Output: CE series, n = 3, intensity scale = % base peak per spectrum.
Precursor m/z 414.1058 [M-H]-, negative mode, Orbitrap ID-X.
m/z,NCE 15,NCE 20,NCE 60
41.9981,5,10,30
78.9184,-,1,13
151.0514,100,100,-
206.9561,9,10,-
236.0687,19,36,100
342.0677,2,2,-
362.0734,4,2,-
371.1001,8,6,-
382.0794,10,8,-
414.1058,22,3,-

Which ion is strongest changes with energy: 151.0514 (C7H7N2O2-) at the low end, 236.0687 (C13H9F3N-) at the high end.
Question: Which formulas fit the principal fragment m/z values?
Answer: 236.0687 C13H9F3N-, 151.0514 C7H7N2O2-, 41.9981 CNO-
Question: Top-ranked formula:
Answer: C21H16F3N3O3
Question: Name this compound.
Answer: S1P1 Agonist III
Question: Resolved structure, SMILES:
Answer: COc1ccncc1C(=O)NC(=O)Nc1ccc(-c2ccccc2)c(C(F)(F)F)c1
